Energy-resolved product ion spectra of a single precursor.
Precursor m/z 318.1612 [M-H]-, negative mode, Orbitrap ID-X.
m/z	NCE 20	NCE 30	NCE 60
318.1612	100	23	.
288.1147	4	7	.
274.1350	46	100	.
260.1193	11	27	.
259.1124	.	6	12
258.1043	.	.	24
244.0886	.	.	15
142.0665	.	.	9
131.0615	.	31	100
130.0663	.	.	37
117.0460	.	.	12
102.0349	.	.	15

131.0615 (C8H7N2-) becomes the base peak at high energy, while 318.1612 (C20H20N3O-) holds that role at low energy.
Question: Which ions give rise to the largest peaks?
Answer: 274.1350 C18H16N3-; 260.1193 C17H14N3-; 258.1043 C17H12N3-; 244.0886 C16H10N3-; 131.0615 C8H7N2-; 130.0663 C9H8N-; 117.0460 C7H5N2-; 102.0349 C7H4N-
Question: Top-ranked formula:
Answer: C20H21N3O
Question: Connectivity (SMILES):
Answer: c12ccccc1nc(Cc1c(C)[nH]c3ccccc13)n2CC(C)O
